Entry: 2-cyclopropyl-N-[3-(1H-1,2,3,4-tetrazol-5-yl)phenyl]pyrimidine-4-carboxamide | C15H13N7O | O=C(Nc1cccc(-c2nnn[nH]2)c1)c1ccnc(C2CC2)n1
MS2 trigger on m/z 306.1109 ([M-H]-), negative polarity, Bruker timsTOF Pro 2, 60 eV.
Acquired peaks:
5-30%: 103.0408 [C7H5N-] / 115.0310 [C7H3N2-] / 117.0459 [C7H5N2-] / 180.0567 [C11H6N3-] / 206.0729 [C13H8N3-] / 232.0465
>30%: 91.0286 [C5H3N2-] / 165.0449
Collision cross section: 194.1
